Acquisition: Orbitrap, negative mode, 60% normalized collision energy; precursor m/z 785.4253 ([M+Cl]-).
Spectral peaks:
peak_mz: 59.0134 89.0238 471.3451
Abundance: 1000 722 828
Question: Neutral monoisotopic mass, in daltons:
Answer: 750.4554
Question: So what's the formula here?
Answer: C41H66O12
Question: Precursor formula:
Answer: C41H66ClO12-
Question: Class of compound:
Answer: Prenol lipids / Triterpenoids
Question: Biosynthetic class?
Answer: Terpenoids; Triterpenoids; Oleanane triterpenoids
Question: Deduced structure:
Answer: CC1OC(OC2C(OC3CCC4(C)C(CCC5(C)C4CC=C4C6CC(C)(C)CCC6(C(=O)O)CCC45C)C3(C)CO)OCC(O)C2O)C(O)C(O)C1O
Question: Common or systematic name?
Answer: alpha-Hederin
Question: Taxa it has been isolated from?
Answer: Hedera helix, Kalopanax septemlobus, among others
